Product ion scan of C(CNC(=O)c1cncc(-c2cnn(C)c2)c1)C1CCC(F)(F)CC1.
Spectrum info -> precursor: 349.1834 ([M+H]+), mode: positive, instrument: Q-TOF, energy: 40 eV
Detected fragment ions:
peak 329.178 100; peak 186.068 51; peak 158.072 29; peak 349.184 27; peak 188.083 21; peak 203.094 17; peak 160.088 14; peak 257.141 11; peak 124.113 4; peak 79.055 3
